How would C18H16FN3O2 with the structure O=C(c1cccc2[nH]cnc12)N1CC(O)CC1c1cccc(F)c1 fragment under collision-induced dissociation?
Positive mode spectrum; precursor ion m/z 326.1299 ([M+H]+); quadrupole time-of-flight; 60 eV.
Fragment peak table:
strong (>30%): 117.0453 [C7H5N2+] 145.0400 [C8H5N2O+]
medium (5-30%): 90.0343 145.0521 [C9H7NO+] 146.0483
weak (<5%): 135.0556
